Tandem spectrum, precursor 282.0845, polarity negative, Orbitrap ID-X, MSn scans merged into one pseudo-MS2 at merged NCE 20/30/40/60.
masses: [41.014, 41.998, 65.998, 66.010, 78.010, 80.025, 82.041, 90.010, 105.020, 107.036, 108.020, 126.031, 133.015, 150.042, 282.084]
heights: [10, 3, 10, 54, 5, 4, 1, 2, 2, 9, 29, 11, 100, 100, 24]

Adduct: [M-H]-
Formula: C10H13N5O5
Precursor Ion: C10H12N5O5-
Fragments: 150.042 C5H4N5O-; 133.015 C5HN4O-; 107.036 C4H3N4-; 41.998 CNO-
Rdbe: 7
Smiles: OCC1OC(n2cnc3c(=O)nc(N)[nH]c32)C(O)C1O
Name: guanosine
Reported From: Panax ginseng, Ophiocordyceps sinensis and others
